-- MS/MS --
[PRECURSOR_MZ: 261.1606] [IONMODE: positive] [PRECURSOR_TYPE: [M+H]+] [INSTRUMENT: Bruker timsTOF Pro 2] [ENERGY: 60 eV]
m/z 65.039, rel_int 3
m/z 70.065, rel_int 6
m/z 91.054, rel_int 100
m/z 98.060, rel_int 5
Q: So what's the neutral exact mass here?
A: 260.1525
Q: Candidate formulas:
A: C12H21FN2O3 (-1.1 ppm), C15H20N2O2 (+3.3 ppm), C12H24N2O2S (-9.7 ppm); 9 CHNOPSFCl formulas within 10 ppm
Q: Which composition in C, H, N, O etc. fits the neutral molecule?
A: C15H20N2O2
Q: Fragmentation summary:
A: 98.060 C5H8NO+, 91.054 C7H7+, 70.065 C4H8N+, 65.039 C5H5+
Q: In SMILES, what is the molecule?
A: c1ccc(C(C)CNC(=O)C2CCCC(=O)N2)cc1
Q: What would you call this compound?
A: 6-oxo-N-(2-phenylpropyl)piperidine-2-carboxamide
